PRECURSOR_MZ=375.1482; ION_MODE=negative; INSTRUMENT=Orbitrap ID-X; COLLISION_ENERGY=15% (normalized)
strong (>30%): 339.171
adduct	[M+Cl]-
formula	C20H24N2O3
smiles	CC(C)(CC(=O)O)CC(=O)Nc1cccc(CCc2ccncc2)c1
